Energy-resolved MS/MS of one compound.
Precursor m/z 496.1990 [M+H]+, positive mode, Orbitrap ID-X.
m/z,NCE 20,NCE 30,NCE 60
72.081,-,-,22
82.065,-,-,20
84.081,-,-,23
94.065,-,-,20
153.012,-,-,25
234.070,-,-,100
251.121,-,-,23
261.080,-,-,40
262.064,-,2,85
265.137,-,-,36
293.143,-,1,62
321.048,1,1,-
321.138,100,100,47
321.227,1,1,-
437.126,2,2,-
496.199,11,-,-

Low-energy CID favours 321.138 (C15H21N4O2S+), whereas high-energy CID favours 234.070 (C11H12N3OS+).
FORMULA	C23H28F3N5O2S
SMILES	CCCNC(=O)C1CCCN(c2ccc(SCC(=O)NCc3ccc(C(F)(F)F)cc3)nn2)C1
